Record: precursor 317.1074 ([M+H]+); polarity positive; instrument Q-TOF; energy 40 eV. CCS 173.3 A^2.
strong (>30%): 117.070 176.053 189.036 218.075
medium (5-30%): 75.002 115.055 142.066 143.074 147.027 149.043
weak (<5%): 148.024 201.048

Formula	C15H16N4O2S
Smiles	C(C)(=O)NCC(=O)Nc1nnc(C2(c3ccccc3)CC2)s1
